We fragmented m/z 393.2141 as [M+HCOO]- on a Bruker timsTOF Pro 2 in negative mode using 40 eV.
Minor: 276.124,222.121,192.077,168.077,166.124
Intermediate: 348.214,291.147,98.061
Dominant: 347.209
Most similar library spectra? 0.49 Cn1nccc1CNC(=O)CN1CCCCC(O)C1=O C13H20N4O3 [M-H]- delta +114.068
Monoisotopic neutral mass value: 348.2161
Anyone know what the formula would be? C18H28N4O3
Tentative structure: COCc1nc(OC)cc(N2CC(NC(=O)C3CC3C)C(C)(C)C2)n1
